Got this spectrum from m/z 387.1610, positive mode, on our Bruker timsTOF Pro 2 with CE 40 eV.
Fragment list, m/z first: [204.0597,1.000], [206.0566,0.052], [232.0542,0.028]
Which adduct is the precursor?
[M+H]+
Give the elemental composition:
C18H22N6O2S
IHD?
11
Putative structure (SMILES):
c1(CCNC(=O)C2CCCN2c2ncnc3sccc23)nc(C(C)C)no1
